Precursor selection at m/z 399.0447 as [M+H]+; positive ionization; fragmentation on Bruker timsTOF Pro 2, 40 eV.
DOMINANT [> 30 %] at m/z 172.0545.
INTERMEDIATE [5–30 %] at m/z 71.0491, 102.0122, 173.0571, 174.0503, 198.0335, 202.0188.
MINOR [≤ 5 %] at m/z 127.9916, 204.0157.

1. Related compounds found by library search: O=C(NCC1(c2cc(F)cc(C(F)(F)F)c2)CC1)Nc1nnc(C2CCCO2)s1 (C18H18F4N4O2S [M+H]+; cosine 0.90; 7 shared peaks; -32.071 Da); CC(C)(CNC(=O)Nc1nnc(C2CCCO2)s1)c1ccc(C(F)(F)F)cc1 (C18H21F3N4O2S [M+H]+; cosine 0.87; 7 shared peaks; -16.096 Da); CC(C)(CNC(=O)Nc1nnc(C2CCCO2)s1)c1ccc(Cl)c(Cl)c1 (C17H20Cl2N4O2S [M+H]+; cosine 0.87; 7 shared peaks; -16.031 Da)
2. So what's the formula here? C16H16Cl2N4O2S
3. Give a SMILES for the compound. O=C(Nc1nnc(C2CCCO2)s1)NC1CC1c1c(Cl)cccc1Cl
